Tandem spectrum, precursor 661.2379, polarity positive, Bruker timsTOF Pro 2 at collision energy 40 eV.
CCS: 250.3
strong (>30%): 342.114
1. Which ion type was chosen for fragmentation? [2M+Na]+
2. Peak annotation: 342.114 C17H21NNaO3S+
3. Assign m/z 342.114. C17H21NNaO3S+
4. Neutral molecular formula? C17H21NO3S
5. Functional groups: sulfone; methoxy; aniline nitrogen; benzene ring
6. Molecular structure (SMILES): COc1cc(C(C)Nc2cccc(C)c2)ccc1S(C)(=O)=O
